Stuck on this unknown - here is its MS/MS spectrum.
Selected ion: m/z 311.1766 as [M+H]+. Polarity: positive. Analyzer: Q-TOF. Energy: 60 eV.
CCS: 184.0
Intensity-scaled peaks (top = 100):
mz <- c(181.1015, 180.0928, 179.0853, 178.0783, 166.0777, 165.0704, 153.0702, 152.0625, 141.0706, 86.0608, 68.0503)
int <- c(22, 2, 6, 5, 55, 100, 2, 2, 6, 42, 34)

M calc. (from [M+H]+): 311.1766 - 1.0073 = 310.1693 Da
Candidate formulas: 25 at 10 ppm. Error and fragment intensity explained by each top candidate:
C10H24FN6O2P +3.5 ppm, 77%
C19H22N2O2 +3.9 ppm, 99%
C9H20F2N8O2 +5.1 ppm, 77%
C11H26N4O4S +6.0 ppm, 98%
C12H19FN8O +8.8 ppm, 99%
Fragment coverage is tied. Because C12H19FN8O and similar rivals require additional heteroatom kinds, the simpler C19H22N2O2 is chosen (+3.9 ppm; RDBE 10).
Consistent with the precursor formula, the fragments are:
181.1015 C14H13+, loss of C5H10N2O2
166.0777 C13H10+, loss of C6H13N2O2
165.0704 C13H9+, loss of C6H14N2O2
86.0608 C4H8NO+, loss of C15H15NO
68.0503 C4H6N+, loss of C15H17NO2
Substructure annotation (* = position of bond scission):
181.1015 *Cc1cccc(-c2cccc(C)c2)c1
166.0777 *c1cccc(-c2cccc(C)c2)c1
165.0704 *c1cccc(-c2cccc(C)c2)c1
86.0608 *C1CC(O)CN1
The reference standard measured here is (2R,4R)-4-hydroxy-N-({3'-methyl-[1,1'-biphenyl]-3-yl}methyl)pyrrolidine-2-carboxamide, C19H22N2O2, Cc1cccc(-c2cccc(CNC(=O)C3CC(O)CN3)c2)c1.
